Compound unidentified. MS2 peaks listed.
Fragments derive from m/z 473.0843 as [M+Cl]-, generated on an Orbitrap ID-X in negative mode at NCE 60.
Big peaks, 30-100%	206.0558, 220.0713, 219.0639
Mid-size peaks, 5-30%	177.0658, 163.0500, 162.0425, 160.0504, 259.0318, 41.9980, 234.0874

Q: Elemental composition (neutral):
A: C19H17F3N4O5
Q: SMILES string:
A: COc1c(C)cnc2c1c(=O)n(CC(=O)Nc1ccc(OC(F)(F)F)cc1)c(=O)n2C
